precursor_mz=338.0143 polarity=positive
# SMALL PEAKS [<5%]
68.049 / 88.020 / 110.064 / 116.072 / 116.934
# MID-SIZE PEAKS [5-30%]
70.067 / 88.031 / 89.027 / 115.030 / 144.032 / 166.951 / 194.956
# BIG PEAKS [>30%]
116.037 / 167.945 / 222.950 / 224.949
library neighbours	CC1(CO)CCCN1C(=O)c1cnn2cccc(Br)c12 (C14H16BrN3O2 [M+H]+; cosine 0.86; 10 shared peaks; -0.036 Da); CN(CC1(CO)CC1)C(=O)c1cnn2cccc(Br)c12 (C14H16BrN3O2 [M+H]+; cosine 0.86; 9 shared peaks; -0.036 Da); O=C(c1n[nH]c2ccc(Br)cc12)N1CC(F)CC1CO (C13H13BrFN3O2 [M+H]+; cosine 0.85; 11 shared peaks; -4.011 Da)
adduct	[M+H]+
formula	C13H12BrN3O3
precursor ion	C13H13BrN3O3+
smiles	O=C(O)C1CCCN1C(=O)c1n[nH]c2ccc(Br)cc12
name	(2R)-1-(5-bromo-1H-indazole-3-carbonyl)pyrrolidine-2-carboxylic acid
instrument	Bruker timsTOF Pro 2
collision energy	60 eV
ccs	166.6
